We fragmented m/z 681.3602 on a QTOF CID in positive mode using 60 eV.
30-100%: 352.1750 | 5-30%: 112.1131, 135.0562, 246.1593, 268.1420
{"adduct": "[2M+Na]+", "neutral_mass": "329.1852", "formula": "C17H23N5O2", "fragments": "352.1750 C17H23N5NaO2+; 268.1420 C14H19N3NaO+; 246.1593 C14H20N3O+; 135.0562 C7H7N2O+; 112.1131 C7H14N+", "groups": "amide, pyrazole", "smiles": "Cc1nc(C2(NC(=O)c3n[nH]c4c3CCC4)CCCCCC2)no1"}
